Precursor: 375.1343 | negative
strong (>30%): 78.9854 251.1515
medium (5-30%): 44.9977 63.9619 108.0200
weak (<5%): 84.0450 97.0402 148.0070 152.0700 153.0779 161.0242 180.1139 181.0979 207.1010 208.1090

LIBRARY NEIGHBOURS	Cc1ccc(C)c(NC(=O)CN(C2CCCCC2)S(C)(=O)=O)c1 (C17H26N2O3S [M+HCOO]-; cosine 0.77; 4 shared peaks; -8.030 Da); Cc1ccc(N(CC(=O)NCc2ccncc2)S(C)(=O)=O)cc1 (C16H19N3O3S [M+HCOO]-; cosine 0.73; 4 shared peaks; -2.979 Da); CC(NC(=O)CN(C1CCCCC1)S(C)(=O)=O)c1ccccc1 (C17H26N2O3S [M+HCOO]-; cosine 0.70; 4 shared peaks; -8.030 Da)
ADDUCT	[M+HCOO]-
CANDIDATE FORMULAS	C13H22N4O4S (-0.2 ppm), C14H28Cl2O4 (-1.1 ppm), C13H20ClFN6O (-3.1 ppm), C14H23F4O2P (-3.3 ppm); 28 CHNOPSFCl formulas within 5 ppm
FORMULA	C13H22N4O4S
FRAGMENTS	251.1515 C12H19N4O2-, 78.9854 CH3O2S-, 63.9619 O2S-
SMILES	CN(CC(=O)Nc1cnn(CC2CCOCC2)c1)S(C)(=O)=O
INSTRUMENT	Orbitrap ID-X
COLLISION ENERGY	60% (normalized)
